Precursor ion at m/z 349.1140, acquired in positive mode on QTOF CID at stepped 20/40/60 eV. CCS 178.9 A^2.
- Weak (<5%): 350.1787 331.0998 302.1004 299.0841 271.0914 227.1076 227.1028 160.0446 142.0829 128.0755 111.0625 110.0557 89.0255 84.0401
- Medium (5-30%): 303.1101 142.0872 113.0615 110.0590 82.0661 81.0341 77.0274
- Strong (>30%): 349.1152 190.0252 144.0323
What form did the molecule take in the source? [M+H]+
Based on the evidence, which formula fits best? C15H16N4O6
In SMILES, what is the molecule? n1[nH]c2ccc([N+](=O)[O-])cc2c1C(=O)N1CCC(COC)(C(=O)O)C1
